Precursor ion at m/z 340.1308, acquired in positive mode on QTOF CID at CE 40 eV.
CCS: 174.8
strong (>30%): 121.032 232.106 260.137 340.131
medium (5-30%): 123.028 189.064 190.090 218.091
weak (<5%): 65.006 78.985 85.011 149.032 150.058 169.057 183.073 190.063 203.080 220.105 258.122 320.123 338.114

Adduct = [M+H]+
Candidate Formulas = C13H20F3N3O2S (+2.0 ppm), C18H17N3O4 (+4.8 ppm), C11H19F6N3S (+9.2 ppm); 63 CHNOPSFCl formulas within 10 ppm
Formula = C13H20F3N3O2S
Fragments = 260.137 C12H17F3N3+, 232.106 C10H13F3N3+, 121.032 C4H9O2S+
Smiles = CS(=O)(=O)CCCN1CCCC(c2cc(C(F)(F)F)[nH]n2)C1
